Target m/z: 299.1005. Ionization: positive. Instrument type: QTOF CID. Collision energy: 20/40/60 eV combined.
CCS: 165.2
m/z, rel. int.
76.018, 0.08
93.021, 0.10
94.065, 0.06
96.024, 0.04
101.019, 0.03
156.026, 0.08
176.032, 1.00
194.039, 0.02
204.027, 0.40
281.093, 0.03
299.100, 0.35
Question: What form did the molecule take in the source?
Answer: [M+H-H2O]+
Question: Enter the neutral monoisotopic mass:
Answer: 316.1035
Question: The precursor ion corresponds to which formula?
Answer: C14H14F3N2O2+
Question: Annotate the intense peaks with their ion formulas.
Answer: 204.027 C8H5F3NO2+, 176.032 C7H5F3NO+, 156.026 C7H4F2NO+, 94.065 C6H8N+, 93.021 C5H3NO+, 76.018 C5H2N+
Question: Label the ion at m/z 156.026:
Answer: C7H4F2NO+
Question: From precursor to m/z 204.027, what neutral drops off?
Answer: C6H9N
Question: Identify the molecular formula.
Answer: C14H15F3N2O3
Question: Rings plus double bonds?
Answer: 7
Question: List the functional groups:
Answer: amide, alcohol, pyridine, pyrrolidine, trifluoromethyl
Question: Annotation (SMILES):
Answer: O=C(c1ccc(OCC(F)(F)F)cn1)N1CC(O)C2(CC2)C1
Question: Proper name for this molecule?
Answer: 5-[5-(2,2,2-trifluoroethoxy)pyridine-2-carbonyl]-5-azaspiro[2.4]heptan-7-ol
